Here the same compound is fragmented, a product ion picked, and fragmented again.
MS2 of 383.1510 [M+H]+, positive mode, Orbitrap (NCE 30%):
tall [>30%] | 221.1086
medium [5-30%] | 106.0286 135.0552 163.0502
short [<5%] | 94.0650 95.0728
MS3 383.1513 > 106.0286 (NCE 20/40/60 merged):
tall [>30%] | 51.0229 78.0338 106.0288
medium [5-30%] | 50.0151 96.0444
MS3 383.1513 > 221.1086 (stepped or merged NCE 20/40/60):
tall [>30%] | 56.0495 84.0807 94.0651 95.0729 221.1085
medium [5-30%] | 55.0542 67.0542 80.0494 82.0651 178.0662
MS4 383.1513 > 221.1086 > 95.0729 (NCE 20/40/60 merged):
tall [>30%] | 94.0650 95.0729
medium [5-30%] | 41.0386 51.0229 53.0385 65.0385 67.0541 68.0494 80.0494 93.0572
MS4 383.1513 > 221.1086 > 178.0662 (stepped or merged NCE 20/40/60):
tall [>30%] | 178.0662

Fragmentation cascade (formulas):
C20H20FN4O3+ -(C14H16FN3O2)-> C6H4NO+
C20H20FN4O3+ -(C8H6N2O2)-> C12H14FN2O+ -(C6H5FNO)-> C6H9N+
C20H20FN4O3+ -(C8H6N2O2)-> C12H14FN2O+ -(C2H5N)-> C10H9FNO+
FORMULA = C20H19FN4O3
SMILES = O=C(NCC(=O)N1CCC(c2noc3cc(F)ccc23)CC1)c1cccnc1
